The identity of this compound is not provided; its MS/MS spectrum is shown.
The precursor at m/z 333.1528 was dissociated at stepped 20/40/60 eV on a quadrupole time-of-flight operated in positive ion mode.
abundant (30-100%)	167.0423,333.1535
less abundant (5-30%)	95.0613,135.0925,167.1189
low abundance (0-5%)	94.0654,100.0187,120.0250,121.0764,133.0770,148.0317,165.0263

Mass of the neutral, [M+H]+ basis: 333.1528 - 1.0073 = 332.1455 Da
51 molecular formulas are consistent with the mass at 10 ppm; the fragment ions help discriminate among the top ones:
C12H16N10O2 -0.7 ppm, 90%
C17H18F2N4O +2.0 ppm, 100%
C15H23F2N2O2P -3.0 ppm, 92%
C12H21FN6O2S +7.4 ppm, 94%
Record: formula C17H18F2N4O; mass accuracy +2.0 ppm; RDBE 10; chosen by fragment support.
Product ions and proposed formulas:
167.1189 C9H15N2O+, loss of C8H4F2N2
167.0423 C8H5F2N2+, loss of C9H14N2O
165.0263 C8H3F2N2+, loss of C9H16N2O
121.0764 C7H9N2+, loss of C10H10F2N2O
120.0250 C7H3FN+, loss of C10H16FN3O
94.0654 C6H8N+, loss of C11H11F2N3O
The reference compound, COCC1CN(c2c(F)cc(C#N)cc2F)CC1c1cnn(C)c1, has the formula C17H18F2N4O.
